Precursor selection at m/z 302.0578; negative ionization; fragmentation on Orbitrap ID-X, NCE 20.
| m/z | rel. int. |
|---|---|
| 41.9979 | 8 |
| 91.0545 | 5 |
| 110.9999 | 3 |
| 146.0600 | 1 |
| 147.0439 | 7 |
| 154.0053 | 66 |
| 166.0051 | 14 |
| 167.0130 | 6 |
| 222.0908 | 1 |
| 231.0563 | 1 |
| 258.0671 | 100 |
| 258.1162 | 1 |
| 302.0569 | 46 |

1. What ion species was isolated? [M-H]-
2. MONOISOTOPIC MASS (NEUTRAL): 303.0662
3. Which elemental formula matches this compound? C16H14ClNO3
4. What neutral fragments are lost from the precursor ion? CO2 (carbon dioxide) to 258.0671
5. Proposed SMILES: c1ccccc1CC(NC(=O)c1ccc(Cl)cc1)C(=O)O
6. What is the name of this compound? 2-[(4-chlorophenyl)formamido]-3-phenylpropanoic acid
